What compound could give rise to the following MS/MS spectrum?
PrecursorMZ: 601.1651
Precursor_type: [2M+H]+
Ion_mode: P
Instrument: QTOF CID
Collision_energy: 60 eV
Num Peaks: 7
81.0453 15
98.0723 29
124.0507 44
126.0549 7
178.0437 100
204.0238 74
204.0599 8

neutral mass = 300.0793
precursor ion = C26H25N12O2S2+
fragments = 204.0238 C9H6N3OS+; 178.0437 C8H8N3S+; 124.0507 C5H6N3O+; 98.0723 C4H8N3+; 81.0453 C4H5N2+
formula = C13H12N6OS
rdbe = 11
groups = urea; pyridine; imidazole; thiazole
smiles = O=C(NCc1ncc[nH]1)Nc1nc(-c2cccnc2)cs1
